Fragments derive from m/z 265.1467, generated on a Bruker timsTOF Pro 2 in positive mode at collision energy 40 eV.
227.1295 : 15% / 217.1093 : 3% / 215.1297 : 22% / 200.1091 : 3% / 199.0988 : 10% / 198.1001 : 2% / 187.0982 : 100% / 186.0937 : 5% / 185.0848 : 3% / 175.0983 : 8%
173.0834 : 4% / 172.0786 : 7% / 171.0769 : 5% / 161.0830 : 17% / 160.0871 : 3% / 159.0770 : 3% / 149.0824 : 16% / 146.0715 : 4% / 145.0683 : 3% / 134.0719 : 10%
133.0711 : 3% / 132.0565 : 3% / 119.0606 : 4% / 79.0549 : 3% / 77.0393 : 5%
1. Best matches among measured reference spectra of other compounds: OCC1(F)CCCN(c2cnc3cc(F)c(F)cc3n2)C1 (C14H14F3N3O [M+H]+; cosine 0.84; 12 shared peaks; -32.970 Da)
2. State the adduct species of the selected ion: [M+H]+
3. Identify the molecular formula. C13H17FN4O
4. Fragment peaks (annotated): 215.1297 C12H15N4+; 187.0982 C10H11N4+; 149.0824 C7H9N4+
5. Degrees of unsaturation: 7
6. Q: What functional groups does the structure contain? alcohol; nitrile; piperidine
7. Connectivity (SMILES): Cc1nnc(N2CCCC(F)(CO)C2)c(C#N)c1C
